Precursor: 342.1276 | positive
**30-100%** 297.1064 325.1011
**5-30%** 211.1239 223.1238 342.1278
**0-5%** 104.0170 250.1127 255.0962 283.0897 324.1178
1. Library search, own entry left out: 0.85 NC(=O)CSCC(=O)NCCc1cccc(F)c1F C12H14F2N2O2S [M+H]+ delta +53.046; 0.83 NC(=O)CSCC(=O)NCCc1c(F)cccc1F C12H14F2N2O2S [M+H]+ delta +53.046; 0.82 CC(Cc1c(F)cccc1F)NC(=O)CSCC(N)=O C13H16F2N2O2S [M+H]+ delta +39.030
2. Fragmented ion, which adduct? [M+H]+
3. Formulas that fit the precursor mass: C18H19N3O2S (+1.5 ppm), C17H24ClNO2S (-3.8 ppm), C11H21F5NO3P (+7.0 ppm), C12H24ClN3O4S (+8.0 ppm); 65 CHNOPSFCl formulas within 10 ppm
4. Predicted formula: C18H19N3O2S
5. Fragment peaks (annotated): 325.1011 C18H17N2O2S+; 297.1064 C17H17N2OS+; 255.0962 C15H15N2S+; 223.1238 C15H15N2+; 211.1239 C14H15N2+
6. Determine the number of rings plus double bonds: 11
7. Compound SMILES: CCn1c2ccccc2c2cc(NC(=O)CSCC(N)=O)ccc21
8. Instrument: Bruker timsTOF Pro 2
9. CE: 20 eV
10. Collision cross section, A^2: 260.0
